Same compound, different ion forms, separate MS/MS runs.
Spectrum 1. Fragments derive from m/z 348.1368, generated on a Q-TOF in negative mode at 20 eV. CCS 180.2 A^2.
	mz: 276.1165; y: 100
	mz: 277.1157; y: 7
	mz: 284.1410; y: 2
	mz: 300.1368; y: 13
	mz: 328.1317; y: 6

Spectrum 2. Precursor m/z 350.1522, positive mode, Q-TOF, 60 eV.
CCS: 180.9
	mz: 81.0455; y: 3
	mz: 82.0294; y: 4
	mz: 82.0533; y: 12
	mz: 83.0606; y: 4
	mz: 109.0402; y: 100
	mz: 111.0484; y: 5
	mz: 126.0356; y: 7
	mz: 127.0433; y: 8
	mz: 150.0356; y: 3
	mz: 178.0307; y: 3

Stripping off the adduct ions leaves 349.1441 from 348.1368 as [M-H]-; 349.1449 from 350.1522 as [M+H]+.
Molecular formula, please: C17H20FN3O4. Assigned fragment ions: from the [M+H]+ precursor, 127.0433 C6H6FNO+; 126.0356 C6H5FNO+; 111.0484 C6H6FN+; 109.0402 C5H5N2O+; 82.0533 C4H6N2+. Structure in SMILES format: Cc1nn(C(C)C)cc1C(=O)Nc1ccc(OC(C)C(=O)O)c(F)c1.
